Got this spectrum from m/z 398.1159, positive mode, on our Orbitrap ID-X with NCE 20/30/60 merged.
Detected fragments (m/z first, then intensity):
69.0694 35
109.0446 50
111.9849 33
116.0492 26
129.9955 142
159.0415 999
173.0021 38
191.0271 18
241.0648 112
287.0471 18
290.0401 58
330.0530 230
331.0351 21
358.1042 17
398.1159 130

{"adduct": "[M+H]+", "neutral_mass": "397.1072", "precursor_ion": "C18H19F3N3O2S+", "formula": "C18H18F3N3O2S", "smiles": "C1CCCC1NC(=O)c1nc(C(=O)NCc2cccc(C(F)(F)F)c2)cs1", "name": "N2-CYCLOPENTYL-N4-{[3-(TRIFLUOROMETHYL)PHENYL]METHYL}-1,3-THIAZOLE-2,4-DICARBOXAMIDE"}
